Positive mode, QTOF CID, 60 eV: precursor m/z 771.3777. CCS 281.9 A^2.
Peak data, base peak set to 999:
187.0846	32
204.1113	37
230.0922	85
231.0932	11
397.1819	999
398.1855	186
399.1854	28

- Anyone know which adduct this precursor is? [2M+Na]+
- Formula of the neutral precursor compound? C17H25F3N4O2
- SMILES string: CCc1n[nH]c(=O)c(CNC(=O)NC2CCC(C(F)(F)F)CC2)c1CC
